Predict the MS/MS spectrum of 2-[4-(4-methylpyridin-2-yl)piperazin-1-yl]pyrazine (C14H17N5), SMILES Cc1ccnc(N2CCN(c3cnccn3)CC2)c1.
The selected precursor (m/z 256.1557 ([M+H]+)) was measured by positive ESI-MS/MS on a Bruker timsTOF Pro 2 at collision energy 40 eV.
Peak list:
pico 79.030 intens. 104 / pico 92.050 intens. 368 / pico 94.066 intens. 28 / pico 95.061 intens. 161 / pico 108.081 intens. 59 / pico 109.076 intens. 23 / pico 122.072 intens. 623 / pico 133.077 intens. 48 / pico 135.092 intens. 1000 / pico 146.084 intens. 21 / pico 148.088 intens. 39 / pico 161.108 intens. 92
CCS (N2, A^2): 162.4
